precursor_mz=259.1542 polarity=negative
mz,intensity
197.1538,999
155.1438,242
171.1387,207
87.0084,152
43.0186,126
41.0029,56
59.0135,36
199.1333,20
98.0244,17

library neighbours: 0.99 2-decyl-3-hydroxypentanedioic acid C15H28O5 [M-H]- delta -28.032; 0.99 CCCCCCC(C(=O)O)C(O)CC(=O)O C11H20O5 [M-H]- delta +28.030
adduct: [M-H]-
neutral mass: 260.1624
candidate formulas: C14H25FOS (+1.8 ppm), C7H17FN10 (-2.7 ppm), C13H24O5 (-3.4 ppm), C9H20F4N4 (-3.6 ppm)
formula: C13H24O5
precursor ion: C13H23O5-
fragments: 197.1538 C12H21O2-; 171.1387 C10H19O2-; 155.1438 C10H19O-
diagnostic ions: 59.0135 = acetate or sugar cross-ring ion
class: Medium-chain hydroxy acids and derivatives
smiles: CCCCCCCCC(C(=O)O)C(O)CC(=O)O
instrument: Orbitrap ID-X
collision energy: NCE 30%
